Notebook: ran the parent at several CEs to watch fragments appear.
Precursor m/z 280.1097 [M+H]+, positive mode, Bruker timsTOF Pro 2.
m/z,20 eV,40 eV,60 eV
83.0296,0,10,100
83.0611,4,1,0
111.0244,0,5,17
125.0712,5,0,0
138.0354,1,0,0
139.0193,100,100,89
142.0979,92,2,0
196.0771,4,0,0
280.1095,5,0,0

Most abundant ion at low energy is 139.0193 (C7H4FO2+); at high energy it is 83.0296 (C5H4F+).
Assign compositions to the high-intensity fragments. 142.0979 C6H12N3O+; 139.0193 C7H4FO2+; 111.0244 C6H4FO+; 83.0296 C5H4F+. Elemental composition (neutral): C13H14FN3O3. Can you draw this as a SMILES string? CCC(NC(=O)c1c(O)cccc1F)c1noc(C)n1.
